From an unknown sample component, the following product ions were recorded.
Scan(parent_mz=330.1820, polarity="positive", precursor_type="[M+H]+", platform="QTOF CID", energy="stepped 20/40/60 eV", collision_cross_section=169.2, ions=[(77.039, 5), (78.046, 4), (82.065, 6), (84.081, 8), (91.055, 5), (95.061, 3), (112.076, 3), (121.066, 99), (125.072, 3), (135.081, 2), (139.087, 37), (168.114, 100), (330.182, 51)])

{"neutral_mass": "329.1739", "fragments": "168.114 C8H14N3O+; 139.087 C7H11N2O+; 121.066 C8H9O+; 84.081 C5H10N+; 82.065 C5H8N+", "formula": "C18H23N3O3", "rdbe": "9", "groups": "amide, methoxy, benzene ring, piperidine", "smiles": "COc1ccc(CCC(=O)N2CCCC(c3nc(C)no3)C2)cc1"}
